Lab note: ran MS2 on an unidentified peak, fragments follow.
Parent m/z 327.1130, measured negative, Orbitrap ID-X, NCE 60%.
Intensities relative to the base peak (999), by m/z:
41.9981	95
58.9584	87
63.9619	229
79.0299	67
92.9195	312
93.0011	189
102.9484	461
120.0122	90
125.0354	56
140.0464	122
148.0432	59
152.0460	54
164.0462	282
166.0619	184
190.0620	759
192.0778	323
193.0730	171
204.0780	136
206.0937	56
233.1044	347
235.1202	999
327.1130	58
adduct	[M-H]-
formula	C13H20N4O4S
groups	aniline nitrogen, sulfonamide, pyrrolidine, pyrimidine
smiles	CCS(=O)(=O)N1CC2CN(c3cc(=O)n(C)c(=O)[nH]3)CC2C1
